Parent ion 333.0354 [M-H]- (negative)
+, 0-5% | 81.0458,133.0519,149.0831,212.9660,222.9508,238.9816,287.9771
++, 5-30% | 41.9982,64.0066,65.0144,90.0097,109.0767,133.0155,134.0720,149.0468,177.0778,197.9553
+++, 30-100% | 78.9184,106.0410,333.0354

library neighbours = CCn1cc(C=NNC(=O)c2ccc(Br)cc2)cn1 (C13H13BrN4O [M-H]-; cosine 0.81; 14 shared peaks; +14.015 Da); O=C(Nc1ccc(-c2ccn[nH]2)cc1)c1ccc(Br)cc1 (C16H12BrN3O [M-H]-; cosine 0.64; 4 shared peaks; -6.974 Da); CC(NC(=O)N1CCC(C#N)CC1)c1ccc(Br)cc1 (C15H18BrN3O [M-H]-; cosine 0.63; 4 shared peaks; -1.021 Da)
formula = C14H15BrN4O
fragments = 177.0778 C8H9N4O-; 106.0410 C5H4N3-; 78.9184 Br-
diagnostic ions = 78.9184 = bromide, 41.9982 = cyanate
name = 3-bromo-N'-[(1-ethyl-5-methyl-1H-pyrazol-4-yl)methylene]benzohydrazide
smiles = CCn1ncc(C=NNC(=O)c2cccc(Br)c2)c1C
instrument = Orbitrap ID-X, MSn scans merged into one pseudo-MS2
collision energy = stepped or merged NCE 20/30/40/60
